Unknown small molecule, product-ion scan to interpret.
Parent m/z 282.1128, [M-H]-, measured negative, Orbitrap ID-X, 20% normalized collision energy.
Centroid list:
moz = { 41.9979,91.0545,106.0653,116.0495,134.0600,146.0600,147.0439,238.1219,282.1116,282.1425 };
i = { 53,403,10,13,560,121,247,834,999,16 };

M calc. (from [M-H]-): 282.1128 + 1.0073 = 283.1201 Da
Entry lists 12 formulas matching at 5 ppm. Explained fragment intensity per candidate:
C11H18N5O2P +0.9 ppm, 63%
C7H15F2N7O3 -1.3 ppm, 100%
C17H17NO3 -2.7 ppm, 100%
C8H19FN5O3P -3.1 ppm, 74%
Coverage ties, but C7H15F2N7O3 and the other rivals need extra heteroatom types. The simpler C17H17NO3 is right (-2.7 ppm; RDBE 10).
Consistent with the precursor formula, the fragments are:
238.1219 C16H16NO-, loss of carbon dioxide (CO2)
147.0439 C9H7O2-, loss of C8H9NO
146.0600 C9H8NO-, loss of C8H8O2
134.0600 C8H8NO-, loss of C9H8O2
91.0545 C7H7-, loss of C10H9NO3
Fragmentation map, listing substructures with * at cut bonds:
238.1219 *C(Cc1ccccc1)NC(=O)c1ccc(C)cc1
147.0439 *C(Cc1ccccc1)C(=O)O
134.0600 *NC(=O)c1ccc(C)cc1
The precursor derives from p-toluic-acid L-phenylalanine (C17H17NO3), SMILES c1(C(=O)NC(Cc2ccccc2)C(=O)O)ccc(C)cc1.
